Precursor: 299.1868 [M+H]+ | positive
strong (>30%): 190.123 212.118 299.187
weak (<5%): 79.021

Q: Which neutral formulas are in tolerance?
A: C9H24ClFN8 (-0.4 ppm), C17H22N4O (+0.5 ppm), C13H27FO6 (+1.2 ppm), C17H30S2 (+2.1 ppm), C9H26N6O3S (+2.7 ppm); 7 CHNOPSFCl formulas within 5 ppm
Q: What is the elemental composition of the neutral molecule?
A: C17H22N4O
Q: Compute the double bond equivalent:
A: 9
Q: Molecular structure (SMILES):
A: Cc1cc(NC(CN2CCOCC2)c2ccccc2)ncn1
Q: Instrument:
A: Orbitrap ID-X
Q: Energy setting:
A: NCE 15
